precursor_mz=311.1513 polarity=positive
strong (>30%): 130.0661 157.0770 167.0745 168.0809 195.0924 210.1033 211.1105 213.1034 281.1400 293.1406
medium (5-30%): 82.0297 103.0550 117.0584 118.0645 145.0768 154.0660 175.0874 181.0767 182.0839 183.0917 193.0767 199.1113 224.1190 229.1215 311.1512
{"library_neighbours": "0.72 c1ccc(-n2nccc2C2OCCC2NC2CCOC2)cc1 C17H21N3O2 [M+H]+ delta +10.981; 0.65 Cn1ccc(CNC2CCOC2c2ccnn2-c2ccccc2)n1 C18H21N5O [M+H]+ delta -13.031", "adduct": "[M+H]+", "candidate_formulas": "C11H24Cl2N6 (+0.2 ppm), C17H18N4O2 (+3.4 ppm), C14H19F5N2 (-9.1 ppm), C10H23FN6S2 (+9.9 ppm); 32 CHNOPSFCl formulas within 10 ppm", "formula": "C17H18N4O2", "fragments": "293.1406 C17H17N4O+; 281.1400 C16H17N4O+; 213.1034 C13H13N2O+; 210.1033 C13H12N3+; 195.0924 C13H11N2+; 168.0809 C12H10N+; 167.0745 C12H9N+; 157.0770 C10H9N2+", "rdbe": "11", "smiles": "c1ccc(-n2nccc2C2OCCC2NCc2cocn2)cc1", "instrument": "Bruker timsTOF Pro 2", "collision_energy": "20/40/60 eV combined", "ccs": "168.6"}
